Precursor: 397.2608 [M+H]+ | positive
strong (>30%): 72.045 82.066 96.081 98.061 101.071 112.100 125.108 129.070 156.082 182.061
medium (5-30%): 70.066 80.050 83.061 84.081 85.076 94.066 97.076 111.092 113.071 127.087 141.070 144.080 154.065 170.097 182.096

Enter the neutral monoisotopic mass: 396.2525. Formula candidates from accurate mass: C21H37N2O3P (-1.7 ppm), C23H32N4O2 (+2.5 ppm), C20H36N4O2S (-6.0 ppm); 44 CHNOPSFCl formulas within 10 ppm. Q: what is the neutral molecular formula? C23H32N4O2. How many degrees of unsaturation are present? 10. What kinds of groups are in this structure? amide, tertiary amine, benzene ring. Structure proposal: CC(C)(C)NC(=O)CN1CCCN(CC(=O)Nc2cccc3ccccc23)CC1. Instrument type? Bruker timsTOF Pro 2. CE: 60 eV. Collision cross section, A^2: 201.7.
